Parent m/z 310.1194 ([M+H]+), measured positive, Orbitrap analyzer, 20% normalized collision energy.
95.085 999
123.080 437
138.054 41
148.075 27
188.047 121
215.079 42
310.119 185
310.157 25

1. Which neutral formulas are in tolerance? C10H21ClN5O2P (-0.1 ppm), C9H17ClFN7O2 (+1.6 ppm), C15H17F2N3S (+3.2 ppm), C16H20ClNO3 (-3.4 ppm); 19 CHNOPSFCl formulas within 5 ppm
2. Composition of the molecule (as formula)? C16H20ClNO3
3. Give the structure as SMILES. COc1cc(NC(=O)C2CC3CCC2C3)c(OC)cc1Cl
4. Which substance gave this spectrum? N-(4-chloro-2,5-dimethoxyphenyl)bicyclo[2.2.1]heptane-2-carboxamide
